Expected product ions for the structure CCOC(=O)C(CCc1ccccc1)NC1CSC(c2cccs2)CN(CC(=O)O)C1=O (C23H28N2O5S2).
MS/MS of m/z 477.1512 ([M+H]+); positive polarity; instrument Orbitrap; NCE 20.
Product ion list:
# large (over 30%)
242.030	270.026
# medium (5 to 30%)
76.039	116.071	166.999	169.014	184.043	190.032	208.133	213.999	220.134	224.019	224.038	236.038	264.105	266.121	403.114	477.150
# small (up to 5%)
178.032	210.059
